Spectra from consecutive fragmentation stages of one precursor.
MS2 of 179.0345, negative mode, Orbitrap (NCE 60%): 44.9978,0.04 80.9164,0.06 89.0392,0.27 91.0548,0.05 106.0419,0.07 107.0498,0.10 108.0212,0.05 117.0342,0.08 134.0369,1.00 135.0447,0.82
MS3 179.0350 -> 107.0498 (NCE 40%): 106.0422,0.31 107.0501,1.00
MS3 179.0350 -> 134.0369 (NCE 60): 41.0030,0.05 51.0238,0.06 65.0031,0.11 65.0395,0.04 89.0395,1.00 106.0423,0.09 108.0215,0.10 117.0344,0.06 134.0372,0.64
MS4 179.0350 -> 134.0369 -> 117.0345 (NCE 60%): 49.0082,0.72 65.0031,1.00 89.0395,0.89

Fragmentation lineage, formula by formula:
C9H7O4- -(C2O3)-> C7H7O-
C9H7O4- -(CHO2)-> C8H6O2- -(HO)-> C8H5O-
The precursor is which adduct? [M-H]-
Elemental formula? C9H8O4
Biosynthetic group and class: Shikimates and Phenylpropanoids; Phenylpropanoids (C6-C3)
What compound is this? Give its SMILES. O=C(O)C=Cc1ccc(O)c(O)c1
Best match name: caffeic acid
In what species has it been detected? Vitis vinifera, Olea europaea, among others
